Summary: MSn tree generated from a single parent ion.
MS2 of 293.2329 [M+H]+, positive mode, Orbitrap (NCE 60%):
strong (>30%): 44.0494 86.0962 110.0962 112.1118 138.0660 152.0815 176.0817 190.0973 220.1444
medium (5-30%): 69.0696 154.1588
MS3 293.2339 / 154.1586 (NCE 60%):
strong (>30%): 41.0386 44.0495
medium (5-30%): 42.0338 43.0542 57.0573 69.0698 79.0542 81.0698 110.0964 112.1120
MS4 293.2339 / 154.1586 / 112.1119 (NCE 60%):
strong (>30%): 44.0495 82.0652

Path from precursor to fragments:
C16H29N4O+, minus C6H9N3O gives C10H20N+, minus C3H6 gives C7H14N+
Formula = C16H28N4O
Smiles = c1(OC)c(C)ncnc1N1CCC(CN(C)C(C)C)CC1
